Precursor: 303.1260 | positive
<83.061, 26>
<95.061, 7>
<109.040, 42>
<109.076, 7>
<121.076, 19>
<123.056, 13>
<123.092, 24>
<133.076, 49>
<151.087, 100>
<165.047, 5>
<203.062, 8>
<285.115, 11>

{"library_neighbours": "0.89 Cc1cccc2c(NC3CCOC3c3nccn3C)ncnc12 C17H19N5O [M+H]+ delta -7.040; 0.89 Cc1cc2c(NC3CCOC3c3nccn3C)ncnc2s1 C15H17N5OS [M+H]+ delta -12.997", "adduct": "[M+H]+", "formula": "C15H15FN4O2", "fragments": "285.115 C15H14FN4O+, 203.062 C11H8FN2O+, 133.076 C8H9N2+, 123.092 C7H11N2+, 123.056 C6H7N2O+, 121.076 C7H9N2+, 109.040 C5H5N2O+, 83.061 C4H7N2+", "smiles": "Cn1ccnc1C1OCCC1Nc1nc2cc(F)ccc2o1", "instrument": "Bruker timsTOF Pro 2", "collision_energy": "40 eV", "ccs": "165.6"}
